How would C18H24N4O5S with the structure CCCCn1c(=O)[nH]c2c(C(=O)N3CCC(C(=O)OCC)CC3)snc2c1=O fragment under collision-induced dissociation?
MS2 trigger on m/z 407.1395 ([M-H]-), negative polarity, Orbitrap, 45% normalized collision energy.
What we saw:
139.9683, 3 | 197.0390, 3 | 224.0497, 19 C9H10N3O2S- | 252.0816, 3 | 280.0397, 16 | 280.0758, 4 C12H14N3O3S- | 308.0710, 100 | 361.0983, 7 C16H17N4O4S- | 407.1401, 19 C18H23N4O5S-
